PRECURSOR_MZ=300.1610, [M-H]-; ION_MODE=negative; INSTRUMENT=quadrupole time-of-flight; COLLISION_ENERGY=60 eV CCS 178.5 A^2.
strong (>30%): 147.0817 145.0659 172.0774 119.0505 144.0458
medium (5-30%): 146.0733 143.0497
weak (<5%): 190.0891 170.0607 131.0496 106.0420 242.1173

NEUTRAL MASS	301.1678
PRECURSOR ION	C18H22NO3-
FRAGMENTS	172.0774 C11H10NO-, 147.0817 C10H11O-, 145.0659 C10H9O-, 144.0458 C9H6NO-, 119.0505 C8H7O-
FORMULA	C18H23NO3
RDBE	8
GROUPS	amide, phenol, benzene ring
SMILES	O=C(NC1CC12CCOCC2)c1ccc2c(c1O)CCCC2
